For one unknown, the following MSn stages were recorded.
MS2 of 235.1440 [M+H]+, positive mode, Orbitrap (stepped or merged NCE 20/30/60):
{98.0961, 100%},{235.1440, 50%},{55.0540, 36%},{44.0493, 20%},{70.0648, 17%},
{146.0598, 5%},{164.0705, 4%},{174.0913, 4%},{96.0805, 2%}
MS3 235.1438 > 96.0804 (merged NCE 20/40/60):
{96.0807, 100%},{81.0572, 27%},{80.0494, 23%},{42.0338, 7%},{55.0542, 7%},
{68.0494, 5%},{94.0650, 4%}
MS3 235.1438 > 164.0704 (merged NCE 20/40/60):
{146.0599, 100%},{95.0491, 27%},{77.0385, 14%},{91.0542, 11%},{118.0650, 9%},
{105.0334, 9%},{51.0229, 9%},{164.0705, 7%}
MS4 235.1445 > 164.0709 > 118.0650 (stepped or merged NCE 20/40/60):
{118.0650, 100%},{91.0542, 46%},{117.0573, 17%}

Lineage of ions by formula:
C13H19N2O2+ -(C7H9NO2)-> C6H10N+
C13H19N2O2+ -(C4H9N)-> C9H10NO2+ -(CH2O2)-> C8H8N+
FORMULA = C13H18N2O2
SMILES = C1CN(C)CCC1Nc1ccccc1C(=O)O
